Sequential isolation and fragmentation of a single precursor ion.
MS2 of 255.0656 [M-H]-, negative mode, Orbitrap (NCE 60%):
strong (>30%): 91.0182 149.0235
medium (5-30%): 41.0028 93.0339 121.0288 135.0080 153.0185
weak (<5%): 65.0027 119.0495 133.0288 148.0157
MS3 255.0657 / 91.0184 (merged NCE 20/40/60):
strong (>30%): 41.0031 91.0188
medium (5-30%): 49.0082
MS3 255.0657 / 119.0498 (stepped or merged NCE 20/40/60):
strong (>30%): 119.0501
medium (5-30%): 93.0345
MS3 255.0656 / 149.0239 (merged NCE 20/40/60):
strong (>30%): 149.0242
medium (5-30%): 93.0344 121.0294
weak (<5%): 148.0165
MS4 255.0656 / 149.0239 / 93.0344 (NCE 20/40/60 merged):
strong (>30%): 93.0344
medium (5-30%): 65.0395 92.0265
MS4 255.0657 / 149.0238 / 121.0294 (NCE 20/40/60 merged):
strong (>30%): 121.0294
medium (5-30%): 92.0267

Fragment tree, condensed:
C15H11O4-, minus C9H8O3 gives C6H3O-
C15H11O4-, minus C7H4O3 gives C8H7O-
C15H11O4-, minus C7H6O gives C8H5O3-, minus C2O2 gives C6H5O-
C15H11O4-, minus C7H6O gives C8H5O3-, minus CO gives C7H5O2-
What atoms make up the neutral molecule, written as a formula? C15H12O4. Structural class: Isoflavonoids / Isoflavans. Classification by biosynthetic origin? Shikimates and Phenylpropanoids; Isoflavonoids; Isoflavanones. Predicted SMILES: O=C1c2ccc(O)cc2OCC1c1ccc(O)cc1. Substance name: s-dihydrodaidzein.
